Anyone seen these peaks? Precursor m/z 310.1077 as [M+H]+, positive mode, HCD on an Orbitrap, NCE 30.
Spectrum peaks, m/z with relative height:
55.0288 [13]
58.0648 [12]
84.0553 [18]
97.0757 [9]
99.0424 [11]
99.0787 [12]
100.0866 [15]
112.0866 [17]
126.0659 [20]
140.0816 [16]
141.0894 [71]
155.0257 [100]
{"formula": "C13H16ClN5O2", "smiles": "CCCn1nnnc1NC(=O)COc1ccc(Cl)cc1C"}
